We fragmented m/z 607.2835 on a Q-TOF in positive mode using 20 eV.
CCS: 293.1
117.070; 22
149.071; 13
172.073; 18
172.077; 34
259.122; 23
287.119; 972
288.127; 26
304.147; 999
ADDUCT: [2M+H]+
FORMULA: C16H18FN3O2
PRECURSOR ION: C32H37F2N6O4+
SMILES: Cc1cc(C)c2cc(C(=O)N3CC(F)CC3C(N)=O)[nH]c2c1
